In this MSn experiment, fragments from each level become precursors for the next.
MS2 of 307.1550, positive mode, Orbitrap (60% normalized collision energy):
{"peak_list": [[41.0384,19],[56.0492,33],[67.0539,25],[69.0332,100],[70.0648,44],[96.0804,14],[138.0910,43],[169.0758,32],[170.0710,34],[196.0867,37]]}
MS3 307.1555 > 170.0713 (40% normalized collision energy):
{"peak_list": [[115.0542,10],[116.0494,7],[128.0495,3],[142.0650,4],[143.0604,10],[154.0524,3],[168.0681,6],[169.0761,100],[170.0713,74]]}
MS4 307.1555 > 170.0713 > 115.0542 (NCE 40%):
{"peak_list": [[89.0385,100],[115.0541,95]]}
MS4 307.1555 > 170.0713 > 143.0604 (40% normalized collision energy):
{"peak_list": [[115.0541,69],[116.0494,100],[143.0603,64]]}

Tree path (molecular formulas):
C18H19N4O+ -(C8H11NO)-> C10H8N3+ -(CHN3)-> C9H7+
C18H19N4O+ -(C8H11NO)-> C10H8N3+ -(CHN)-> C9H7N2+
- Name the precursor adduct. [M+H]+
- Best-fit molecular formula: C18H18N4O
- SMILES: N#Cc1cnc2ccccc2c1N1CCN(C(=O)C2CC2)CC1
